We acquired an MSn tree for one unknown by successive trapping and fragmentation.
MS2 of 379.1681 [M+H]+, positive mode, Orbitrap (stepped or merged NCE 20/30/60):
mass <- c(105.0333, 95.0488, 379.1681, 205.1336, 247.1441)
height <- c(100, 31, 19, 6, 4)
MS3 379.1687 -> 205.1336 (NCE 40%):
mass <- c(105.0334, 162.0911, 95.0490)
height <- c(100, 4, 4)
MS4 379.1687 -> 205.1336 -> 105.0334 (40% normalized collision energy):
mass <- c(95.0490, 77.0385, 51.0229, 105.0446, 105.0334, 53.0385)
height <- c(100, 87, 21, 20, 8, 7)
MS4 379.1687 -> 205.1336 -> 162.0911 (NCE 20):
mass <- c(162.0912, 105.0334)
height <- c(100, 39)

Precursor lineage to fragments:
C19H27N2O4S+ -(C7H10O3S)-> C12H17N2O+ -(C5H12N2)-> C7H5O+
C19H27N2O4S+ -(C7H10O3S)-> C12H17N2O+ -(C2H5N)-> C10H12NO+
- Composition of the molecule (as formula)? C19H26N2O4S
- What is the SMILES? O=C(CS(=O)(=O)C1CCCC1)N1CCCN(C(=O)c2ccccc2)CC1
- Name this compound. 1-(4-benzoyl-1,4-diazepan-1-yl)-2-(cyclopentanesulfonyl)ethan-1-one
